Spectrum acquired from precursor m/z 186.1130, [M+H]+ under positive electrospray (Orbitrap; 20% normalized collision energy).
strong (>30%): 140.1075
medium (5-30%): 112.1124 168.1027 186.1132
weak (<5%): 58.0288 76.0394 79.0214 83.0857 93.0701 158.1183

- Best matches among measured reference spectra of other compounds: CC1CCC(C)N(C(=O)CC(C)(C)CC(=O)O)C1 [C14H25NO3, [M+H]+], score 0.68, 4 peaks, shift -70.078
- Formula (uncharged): C9H15NO3
